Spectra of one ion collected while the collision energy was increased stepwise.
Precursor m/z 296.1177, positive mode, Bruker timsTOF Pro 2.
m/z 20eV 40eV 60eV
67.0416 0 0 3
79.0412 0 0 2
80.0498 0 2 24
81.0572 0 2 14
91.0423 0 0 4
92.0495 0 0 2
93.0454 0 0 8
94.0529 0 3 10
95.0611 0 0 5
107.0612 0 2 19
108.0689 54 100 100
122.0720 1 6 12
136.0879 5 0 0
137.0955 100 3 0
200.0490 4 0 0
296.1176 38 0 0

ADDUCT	[M+H]+
FRAGMENTS	122.0720 C6H8N3+; 108.0689 C6H8N2+; 107.0612 C6H7N2+; 80.0498 C5H6N+
FORMULA	C12H17N5O2S
SMILES	c1nn(CC)cc1S(=O)(=O)Nc1cccnc1N(C)C
NAME	N-[2-(dimethylamino)pyridin-3-yl]-1-ethyl-1H-pyrazole-4-sulfonamide
